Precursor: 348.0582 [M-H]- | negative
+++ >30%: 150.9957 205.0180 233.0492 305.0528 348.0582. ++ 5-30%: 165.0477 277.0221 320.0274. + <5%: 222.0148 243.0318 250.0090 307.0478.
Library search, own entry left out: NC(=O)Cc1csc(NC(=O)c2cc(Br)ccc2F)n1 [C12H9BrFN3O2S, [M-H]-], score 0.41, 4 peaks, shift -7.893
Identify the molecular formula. C16H16ClN3O2S
Formula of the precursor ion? C16H15ClN3O2S-
Write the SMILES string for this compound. NC(=O)Cc1csc(NC(=O)C2(c3ccc(Cl)cc3)CCC2)n1
Instrument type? Bruker timsTOF Pro 2
Which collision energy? 20/40/60 eV combined
CCS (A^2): 186.0
